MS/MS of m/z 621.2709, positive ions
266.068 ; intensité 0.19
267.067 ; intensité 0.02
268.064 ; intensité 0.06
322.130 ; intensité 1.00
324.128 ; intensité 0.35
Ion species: [2M+Na]+
Which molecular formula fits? C14H22ClN3O2
Which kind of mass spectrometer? Bruker timsTOF Pro 2
Energy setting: 40 eV
CCS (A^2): 259.1
